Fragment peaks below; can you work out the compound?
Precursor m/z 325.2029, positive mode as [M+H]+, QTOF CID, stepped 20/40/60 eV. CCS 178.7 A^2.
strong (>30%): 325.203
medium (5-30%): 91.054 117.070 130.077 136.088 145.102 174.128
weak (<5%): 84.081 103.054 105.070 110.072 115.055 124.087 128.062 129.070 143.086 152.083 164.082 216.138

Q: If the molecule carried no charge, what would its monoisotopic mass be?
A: 324.1950
Q: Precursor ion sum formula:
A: C19H25N4O+
Q: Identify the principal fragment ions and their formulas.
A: 145.102 C11H13+; 136.088 C7H10N3+; 91.054 C7H7+
Q: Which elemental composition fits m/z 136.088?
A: C7H10N3+
Q: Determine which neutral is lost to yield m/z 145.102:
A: C8H12N4O
Q: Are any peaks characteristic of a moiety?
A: 91.054 = benzyl/tropylium
Q: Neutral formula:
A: C19H24N4O
Q: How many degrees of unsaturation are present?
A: 10
Q: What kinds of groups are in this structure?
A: amide, benzene ring, pyrrolidine
Q: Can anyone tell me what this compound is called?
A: 4-methyl-1-{3-methyl-5H,6H,7H,8H-[1,2,4]triazolo[4,3-a]pyridine-6-carbonyl}-2-phenylpyrrolidine
Q: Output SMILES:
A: Cc1nnc2n1CC(C(=O)N1CC(C)CC1c1ccccc1)CC2
